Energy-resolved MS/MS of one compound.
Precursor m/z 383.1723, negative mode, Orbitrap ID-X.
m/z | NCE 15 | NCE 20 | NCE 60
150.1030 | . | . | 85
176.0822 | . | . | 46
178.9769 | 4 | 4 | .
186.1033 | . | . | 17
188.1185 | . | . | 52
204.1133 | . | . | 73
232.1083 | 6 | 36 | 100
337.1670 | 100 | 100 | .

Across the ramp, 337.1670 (C19H21N4O2-) is the base peak at the low end and 232.1083 (C12H14N3O2-) at the high end.
Question: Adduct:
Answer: [M+HCOO]-
Question: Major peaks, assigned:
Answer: 337.1670 C19H21N4O2-, 232.1083 C12H14N3O2-, 204.1133 C11H14N3O-, 188.1185 C11H14N3-, 186.1033 C11H12N3-, 176.0822 C9H10N3O-, 150.1030 C8H12N3-
Question: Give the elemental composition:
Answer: C19H22N4O2
Question: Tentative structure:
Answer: O=C(Nc1cc(C2CCCC2)[nH]n1)C1CC(=O)N(c2ccccc2)C1
